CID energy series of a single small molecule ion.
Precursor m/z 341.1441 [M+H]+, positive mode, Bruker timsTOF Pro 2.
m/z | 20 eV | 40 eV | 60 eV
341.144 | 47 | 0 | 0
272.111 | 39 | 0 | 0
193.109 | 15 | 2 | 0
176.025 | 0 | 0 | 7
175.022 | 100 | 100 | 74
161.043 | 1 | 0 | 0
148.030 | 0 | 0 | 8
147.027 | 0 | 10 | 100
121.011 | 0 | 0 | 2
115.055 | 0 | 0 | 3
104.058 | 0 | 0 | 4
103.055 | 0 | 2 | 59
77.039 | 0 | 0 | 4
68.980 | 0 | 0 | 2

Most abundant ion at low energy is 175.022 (C10H7OS+); at high energy it is 147.027 (C9H7S+).
FRAGMENTS: 272.111 C16H18NOS+; 193.109 C9H13N4O+; 175.022 C10H7OS+; 147.027 C9H7S+
FORMULA: C18H20N4OS
SMILES: Cc1ccc2sc(C(=O)N3CCCC(Cn4cncn4)C3)cc2c1
